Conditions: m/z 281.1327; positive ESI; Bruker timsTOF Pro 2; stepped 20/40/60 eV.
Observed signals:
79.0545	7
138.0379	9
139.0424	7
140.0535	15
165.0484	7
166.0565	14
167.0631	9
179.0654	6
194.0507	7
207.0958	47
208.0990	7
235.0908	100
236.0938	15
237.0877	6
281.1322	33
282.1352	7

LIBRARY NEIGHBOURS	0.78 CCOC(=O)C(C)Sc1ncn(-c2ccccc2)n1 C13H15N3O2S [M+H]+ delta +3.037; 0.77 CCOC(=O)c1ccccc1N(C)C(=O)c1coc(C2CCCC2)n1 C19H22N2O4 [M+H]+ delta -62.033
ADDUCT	[M+H]+
NEUTRAL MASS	280.1245
FORMULA	C14H20N2O2S
GROUPS	amide; thiazole
SMILES	c12sc(N(CC=C)C(=O)COCC)nc1CCCC2
NAME	2-ethoxy-N-(prop-2-en-1-yl)-N-(4,5,6,7-tetrahydro-1,3-benzothiazol-2-yl)acetamide
